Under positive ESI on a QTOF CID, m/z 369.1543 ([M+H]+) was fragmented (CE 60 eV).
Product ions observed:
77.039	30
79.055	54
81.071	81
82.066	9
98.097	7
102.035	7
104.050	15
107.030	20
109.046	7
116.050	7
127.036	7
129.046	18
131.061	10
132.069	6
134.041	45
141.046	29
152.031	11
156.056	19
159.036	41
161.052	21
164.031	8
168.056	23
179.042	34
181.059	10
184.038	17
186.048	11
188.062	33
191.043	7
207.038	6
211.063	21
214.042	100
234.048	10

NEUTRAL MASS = 368.1460
PRECURSOR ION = C17H20F3N4O2+
FRAGMENTS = 188.062 C10H7FN3+; 81.071 C6H9+; 77.039 C6H5+
DIAGNOSTIC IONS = 77.039 = phenyl
FORMULA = C17H19F3N4O2
RDBE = 9
GROUPS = alcohol, urea, benzene ring, pyrazole, trifluoromethyl
SMILES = CC1(C)C(O)CC1NC(=O)Nc1cnn(-c2ccccc2)c1C(F)(F)F
